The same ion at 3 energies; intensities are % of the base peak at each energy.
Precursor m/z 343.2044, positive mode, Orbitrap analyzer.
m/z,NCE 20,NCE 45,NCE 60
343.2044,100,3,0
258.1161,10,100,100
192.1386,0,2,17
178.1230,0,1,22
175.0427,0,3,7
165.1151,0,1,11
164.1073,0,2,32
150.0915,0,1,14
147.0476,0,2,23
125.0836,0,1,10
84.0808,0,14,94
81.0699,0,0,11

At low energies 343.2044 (C17H31N2O3S+) dominates the spectrum; 258.1161 (C12H20NO3S+) does so at high energies.
What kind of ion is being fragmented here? [M+H]+. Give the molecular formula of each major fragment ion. 258.1161 C12H20NO3S+; 192.1386 C12H18NO+; 178.1230 C11H16NO+; 165.1151 C10H15NO+; 164.1073 C10H14NO+; 150.0915 C9H12NO+; 147.0476 C6H11O2S+; 84.0808 C5H10N+. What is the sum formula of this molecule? C17H30N2O3S. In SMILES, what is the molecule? O=C(CC1CCCS(=O)(=O)C1)N1CCCC1CN1CCCCC1.
